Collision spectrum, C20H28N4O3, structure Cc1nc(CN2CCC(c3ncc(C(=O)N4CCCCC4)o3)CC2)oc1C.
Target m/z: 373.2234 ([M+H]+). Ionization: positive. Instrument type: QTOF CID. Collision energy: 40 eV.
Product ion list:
# 30-100%
276.1711
# 5-30%
96.0811 110.0605 154.0867 165.1028 193.0973 233.1288 264.1709
CCS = 190.1
